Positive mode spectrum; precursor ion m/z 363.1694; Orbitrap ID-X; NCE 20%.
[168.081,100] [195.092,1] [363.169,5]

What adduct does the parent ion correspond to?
[M+H]+
Formula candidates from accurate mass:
C9H25Cl2FN10 (-1.0 ppm), C15H19FN8O2 (+1.7 ppm), C22H22N2O3 (-2.5 ppm); 36 CHNOPSFCl formulas within 5 ppm
Identify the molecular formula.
C22H22N2O3
Formula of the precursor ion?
C22H23N2O3+
Assigned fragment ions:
168.081 C12H10N+
What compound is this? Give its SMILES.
c1ccccc1N(N=Cc1cc(OC)c(OC)c(OC)c1)c1ccccc1
